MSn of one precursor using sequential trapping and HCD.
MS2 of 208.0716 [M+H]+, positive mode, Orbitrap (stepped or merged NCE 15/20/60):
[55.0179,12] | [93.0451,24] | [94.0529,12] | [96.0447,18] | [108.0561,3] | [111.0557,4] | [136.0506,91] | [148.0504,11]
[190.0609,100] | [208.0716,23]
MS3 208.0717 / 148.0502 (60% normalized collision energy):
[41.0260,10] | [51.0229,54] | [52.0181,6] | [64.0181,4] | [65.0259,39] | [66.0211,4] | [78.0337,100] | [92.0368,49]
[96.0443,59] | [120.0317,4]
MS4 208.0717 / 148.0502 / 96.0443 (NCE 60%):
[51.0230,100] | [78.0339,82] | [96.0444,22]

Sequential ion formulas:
C9H10N3O3+, minus C2H4O2 gives C7H6N3O+, minus C2N2 gives C5H6NO+
Formula: C9H9N3O3
Smiles: O=C(O)CCn1nc2ccccn2c1=O
